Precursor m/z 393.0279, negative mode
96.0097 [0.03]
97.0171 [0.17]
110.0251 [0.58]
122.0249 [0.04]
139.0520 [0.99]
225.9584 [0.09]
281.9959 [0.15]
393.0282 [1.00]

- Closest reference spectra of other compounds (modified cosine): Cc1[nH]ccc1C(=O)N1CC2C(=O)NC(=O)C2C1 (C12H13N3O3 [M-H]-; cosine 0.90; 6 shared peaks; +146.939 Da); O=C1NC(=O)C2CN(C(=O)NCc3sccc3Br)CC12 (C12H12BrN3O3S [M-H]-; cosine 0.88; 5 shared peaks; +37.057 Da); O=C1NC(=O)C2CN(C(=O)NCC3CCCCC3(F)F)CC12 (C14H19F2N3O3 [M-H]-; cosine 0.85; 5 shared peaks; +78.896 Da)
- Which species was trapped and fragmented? [M-H]-
- Mass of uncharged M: 394.0348
- Which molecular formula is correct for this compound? C15H12Cl2N6O3
- Neutral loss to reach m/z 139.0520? C9H4Cl2N4O
- SMILES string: O=C1NC(=O)C2CN(C(=O)Nc3cnn(-c4ncc(Cl)cc4Cl)c3)CC12
- Instrument: Bruker timsTOF Pro 2
- Collision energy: 20/40/60 eV combined
- CCS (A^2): 196.3
